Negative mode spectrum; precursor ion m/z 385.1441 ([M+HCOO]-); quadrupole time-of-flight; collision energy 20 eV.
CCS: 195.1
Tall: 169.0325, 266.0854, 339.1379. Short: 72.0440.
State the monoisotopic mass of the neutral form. 340.1457. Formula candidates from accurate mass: C16H24N2O4S (+0.6 ppm), C11H19F3N6O3 (-3.5 ppm), C13H22F6O3 (-4.2 ppm), C13H26Cl2N4O2 (+7.7 ppm), C11H22ClFN6O3 (+9.7 ppm); 57 CHNOPSFCl formulas within 10 ppm. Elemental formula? C16H24N2O4S. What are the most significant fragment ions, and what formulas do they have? 339.1379 C16H23N2O4S-; 266.0854 C13H16NO3S-; 169.0325 C8H9O2S-. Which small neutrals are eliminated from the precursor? CH2O2 (formic acid from the adduct) to 339.1379. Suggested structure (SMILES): CCc1ccccc1S(=O)(=O)N1CCCC(O)(CC(=O)NC)C1.
